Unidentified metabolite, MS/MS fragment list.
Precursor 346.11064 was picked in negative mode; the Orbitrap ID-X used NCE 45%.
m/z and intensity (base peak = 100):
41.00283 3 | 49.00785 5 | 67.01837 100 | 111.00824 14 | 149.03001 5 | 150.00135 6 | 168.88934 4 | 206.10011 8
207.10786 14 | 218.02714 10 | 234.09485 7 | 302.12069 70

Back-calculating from [M-H]-, 346.11064 + 1.0073 yields a neutral mass of 347.1179 Da.
Taking C18H21NO4S from the 36 candidates at 5 ppm (-3.5 ppm error, RDBE 9).
Taking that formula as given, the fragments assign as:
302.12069 C17H20NO2S-, loss of carbon dioxide (CO2)
234.09485 C13H16NOS-, loss of C5H4O3
218.02714 C11H8NO2S-, loss of C7H12O2
206.10011 C12H16NS-, loss of C6H4O4
150.00135 C7H4NOS-, loss of C11H16O3
149.03001 C8H7NS-, loss of C10H13O4
67.01837 C4H3O-, loss of C14H17NO3S
Which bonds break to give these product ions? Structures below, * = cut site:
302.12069 *c1c(NC(=O)c2ccco2)sc2c1CCC(C(C)(C)C)C2
206.10011 *Nc1sc2c(c1*)CCC(C(C)(C)C)C2
67.01837 *c1ccco1
What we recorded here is CaCCinh-A01, with formula C18H21NO4S and SMILES CC(C)(C)C1CCc2c(sc(NC(=O)c3ccco3)c2C(=O)O)C1.
